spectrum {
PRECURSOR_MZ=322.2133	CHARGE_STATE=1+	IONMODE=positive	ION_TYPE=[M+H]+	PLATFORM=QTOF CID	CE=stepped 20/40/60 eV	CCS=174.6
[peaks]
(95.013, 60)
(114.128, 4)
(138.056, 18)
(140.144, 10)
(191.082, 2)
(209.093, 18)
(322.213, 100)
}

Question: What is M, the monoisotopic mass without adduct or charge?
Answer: 321.2052
Question: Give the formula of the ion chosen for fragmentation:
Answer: C17H28N3O3+
Question: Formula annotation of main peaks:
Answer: 209.093 C10H13N2O3+, 138.056 C7H8NO2+, 95.013 C5H3O2+
Question: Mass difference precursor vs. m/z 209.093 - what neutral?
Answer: C7H15N
Question: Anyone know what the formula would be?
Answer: C17H27N3O3
Question: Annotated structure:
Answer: C1CN(CCNC(=O)C(C)NC(=O)c2ccoc2)CC(C)(C)C1
